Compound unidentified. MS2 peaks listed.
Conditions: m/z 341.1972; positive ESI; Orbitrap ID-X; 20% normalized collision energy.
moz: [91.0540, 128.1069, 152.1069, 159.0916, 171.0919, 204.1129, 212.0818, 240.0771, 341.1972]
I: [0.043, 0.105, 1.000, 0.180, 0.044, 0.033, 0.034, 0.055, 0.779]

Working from [M+H]+: M = 341.1972 - 1.0073 = 340.1899 Da.
Filtering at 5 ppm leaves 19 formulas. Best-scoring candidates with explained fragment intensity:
C19H24N4O2 0.0 ppm, 100%
C9H22F2N10O2 +1.2 ppm, 97%
C16H25FN4O3 -3.4 ppm, 91%
C12H21FN10O +4.5 ppm, 94%
C17H29N2O3P -4.9 ppm, 89%
Note: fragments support C19H24N4O2 best. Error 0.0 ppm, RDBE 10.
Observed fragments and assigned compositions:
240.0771 C13H10N3O2+, loss of C6H15N
212.0818 C12H10N3O+, loss of C7H15NO
204.1129 C11H14N3O+, loss of C8H11NO
171.0919 C11H11N2+, loss of C8H14N2O2
159.0916 C10H11N2+, loss of C9H14N2O2
152.1069 C9H14NO+, loss of C10H11N3O
91.0540 C7H7+, loss of C12H18N4O2
Parts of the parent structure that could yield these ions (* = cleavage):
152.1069 *C(=O)C1CCN(C2CC2)CC1
In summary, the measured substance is N(C(=O)C1CCN(C2CC2)CC1)c1ccc2[nH]c(C(=O)NC)cc2c1, of composition C19H24N4O2.
